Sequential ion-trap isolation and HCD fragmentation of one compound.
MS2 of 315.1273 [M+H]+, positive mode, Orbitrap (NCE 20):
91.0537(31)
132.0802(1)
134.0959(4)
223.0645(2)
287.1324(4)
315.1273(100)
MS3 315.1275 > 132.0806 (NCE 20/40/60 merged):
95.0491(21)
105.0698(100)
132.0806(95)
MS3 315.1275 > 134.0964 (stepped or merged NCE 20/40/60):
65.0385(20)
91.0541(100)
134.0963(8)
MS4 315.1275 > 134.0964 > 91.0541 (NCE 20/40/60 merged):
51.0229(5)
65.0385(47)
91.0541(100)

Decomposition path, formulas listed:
C16H19N4OS+ -(C7H9N3OS)-> C9H10N+
C16H19N4OS+ -(C7H7N3OS)-> C9H12N+ -(C2H5N)-> C7H7+
Question: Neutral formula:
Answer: C16H18N4OS
Question: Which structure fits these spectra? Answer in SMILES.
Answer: O=C1CN(c2nnc(C3CC3)s2)CCN1Cc1ccccc1
